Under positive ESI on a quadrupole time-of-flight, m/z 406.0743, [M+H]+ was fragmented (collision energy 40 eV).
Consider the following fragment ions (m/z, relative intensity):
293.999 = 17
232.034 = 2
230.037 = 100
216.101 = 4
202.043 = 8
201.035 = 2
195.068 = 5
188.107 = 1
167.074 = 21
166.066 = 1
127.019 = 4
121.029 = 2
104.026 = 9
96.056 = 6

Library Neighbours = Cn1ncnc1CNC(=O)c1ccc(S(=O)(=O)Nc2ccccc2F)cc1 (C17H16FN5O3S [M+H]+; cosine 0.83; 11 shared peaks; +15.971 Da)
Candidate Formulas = C17H16ClN5O3S (+1.9 ppm), C14H15F3N5O2PS (+8.4 ppm), C14H17Cl2F4N3O2 (+9.0 ppm); 209 CHNOPSFCl formulas within 10 ppm
Formula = C17H16ClN5O3S
Fragments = 293.999 C13H9ClNO3S+; 96.056 C4H6N3+
Rdbe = 12
Groups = amide; aniline nitrogen; sulfonamide; benzene ring; aryl chloride
Name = 4-[(2-chlorophenyl)sulfamoyl]-N-[(1-methyl-1H-1,2,4-triazol-5-yl)methyl]benzamide
Smiles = Cn1ncnc1CNC(=O)c1ccc(S(=O)(=O)Nc2ccccc2Cl)cc1
